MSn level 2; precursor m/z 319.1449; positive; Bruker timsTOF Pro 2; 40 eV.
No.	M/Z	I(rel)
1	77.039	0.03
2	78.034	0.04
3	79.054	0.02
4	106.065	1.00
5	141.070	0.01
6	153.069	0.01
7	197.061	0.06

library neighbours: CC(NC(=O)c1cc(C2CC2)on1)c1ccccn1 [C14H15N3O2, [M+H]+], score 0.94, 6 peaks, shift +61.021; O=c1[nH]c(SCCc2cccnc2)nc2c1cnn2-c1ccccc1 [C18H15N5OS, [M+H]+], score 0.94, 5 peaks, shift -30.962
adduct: [M+H]+
formula: C20H18N2O2
precursor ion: C20H19N2O2+
smiles: O=C(NCCc1cccnc1)c1ccc(Oc2ccccc2)cc1
name: 4-phenoxy-N-[2-(pyridin-3-yl)ethyl]benzamide
